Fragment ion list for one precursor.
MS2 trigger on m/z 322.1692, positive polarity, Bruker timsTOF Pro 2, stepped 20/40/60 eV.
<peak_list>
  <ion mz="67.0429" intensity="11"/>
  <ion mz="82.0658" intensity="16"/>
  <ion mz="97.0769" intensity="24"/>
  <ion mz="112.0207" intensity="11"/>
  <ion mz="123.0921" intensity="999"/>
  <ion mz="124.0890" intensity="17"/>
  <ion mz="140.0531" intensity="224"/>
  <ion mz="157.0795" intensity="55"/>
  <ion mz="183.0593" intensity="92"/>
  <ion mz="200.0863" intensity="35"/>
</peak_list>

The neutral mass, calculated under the [M+H]+ assumption, is 322.1692 - 1.0073 = 321.1619 Da.
Taking C15H23N5OS from the 27 candidates at 10 ppm (-1.3 ppm error, RDBE 7).
Sub-formulas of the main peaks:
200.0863 C8H14N3OS+, loss of C7H10N2
183.0593 C8H11N2OS+, loss of C7H13N3
157.0795 C7H13N2S+, loss of C8H11N3O
140.0531 C7H10NS+, loss of C8H14N4O
123.0921 C7H11N2+, loss of C8H13N3OS
For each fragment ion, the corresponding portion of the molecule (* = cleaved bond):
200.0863 *NC(=O)NC(CC)c1nc(C)cs1
183.0593 *C(=O)NC(CC)c1nc(C)cs1
157.0795 *NC(CC)c1nc(C)cs1
140.0531 *C(CC)c1nc(C)cs1
Confirmed: CCC(NC(=O)NC(C)c1cn(C)nc1C)c1nc(C)cs1 (C15H23N5OS).
